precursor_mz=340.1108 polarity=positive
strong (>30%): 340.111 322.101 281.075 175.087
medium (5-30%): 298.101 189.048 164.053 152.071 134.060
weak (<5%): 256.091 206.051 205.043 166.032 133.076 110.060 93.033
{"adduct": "[M+H]+", "formula": "C18H17N3O2S", "groups": "amide; benzene ring; thiophene; pyrimidine", "smiles": "CC(=O)Nc1cccc(Oc2nc(C)nc3sc4c(c23)CCC4)c1", "instrument": "Orbitrap ID-X", "collision_energy": "45% (normalized)"}
